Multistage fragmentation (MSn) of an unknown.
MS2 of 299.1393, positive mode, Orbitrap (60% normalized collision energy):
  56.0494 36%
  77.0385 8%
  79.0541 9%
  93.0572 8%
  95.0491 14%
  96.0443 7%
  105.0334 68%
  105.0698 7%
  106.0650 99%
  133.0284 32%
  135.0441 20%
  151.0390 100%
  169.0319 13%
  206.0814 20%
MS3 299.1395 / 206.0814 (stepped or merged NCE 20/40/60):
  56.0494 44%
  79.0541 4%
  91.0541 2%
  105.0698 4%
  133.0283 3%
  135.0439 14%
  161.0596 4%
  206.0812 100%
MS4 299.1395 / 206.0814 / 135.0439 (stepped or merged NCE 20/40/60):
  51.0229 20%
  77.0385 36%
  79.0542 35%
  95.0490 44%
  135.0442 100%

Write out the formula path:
C17H19N2O3+, minus C6H7N gives C11H12NO3+, minus C3H5NO gives C8H7O2+
Question: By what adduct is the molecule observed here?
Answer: [M+H]+
Question: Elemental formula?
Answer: C17H18N2O3
Question: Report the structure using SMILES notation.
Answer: O=C(O)c1cccc2c1OCCN(CCc1cccnc1)C2
